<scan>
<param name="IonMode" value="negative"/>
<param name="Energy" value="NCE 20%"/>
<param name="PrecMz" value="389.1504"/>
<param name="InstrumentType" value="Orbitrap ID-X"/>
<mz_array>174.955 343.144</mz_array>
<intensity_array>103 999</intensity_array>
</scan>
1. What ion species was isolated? [M+HCOO]-
2. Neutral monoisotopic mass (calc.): 344.1525
3. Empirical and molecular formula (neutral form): C22H20N2O2
4. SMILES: Cc1ccc(C(=O)Nc2cccc(NC(=O)c3ccc(C)cc3)c2)cc1
